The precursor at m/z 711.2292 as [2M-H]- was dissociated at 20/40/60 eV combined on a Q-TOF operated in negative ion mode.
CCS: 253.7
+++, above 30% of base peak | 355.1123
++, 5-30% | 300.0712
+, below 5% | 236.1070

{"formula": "C19H20N2O3S", "fragments": "355.1123 C19H19N2O3S-, 300.0712 C16H14NO3S-", "groups": "amide, sulfonamide, benzene ring", "smiles": "O=C(c1cccc(S(=O)(=O)NC2CC2)c1)N1CCc2ccccc2C1", "name": "N-cyclopropyl-3-(1,2,3,4-tetrahydroisoquinoline-2-carbonyl)benzene-1-sulfonamide"}
